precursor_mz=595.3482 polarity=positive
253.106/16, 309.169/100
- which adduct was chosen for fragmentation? [2M+Na]+
- Monoisotopic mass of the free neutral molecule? 286.1794
- Empirical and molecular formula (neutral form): C16H22N4O
- From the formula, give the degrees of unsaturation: 8
- Report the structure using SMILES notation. Cc1ccccc1N(CC)C(=O)c1ncn(C(C)(C)C)n1
- Identify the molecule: 1-tert-butyl-N-ethyl-N-(2-methylphenyl)-1H-1,2,4-triazole-3-carboxamide
- Instrument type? Bruker timsTOF Pro 2
- Collision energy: 40 eV
- Collision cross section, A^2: 255.4
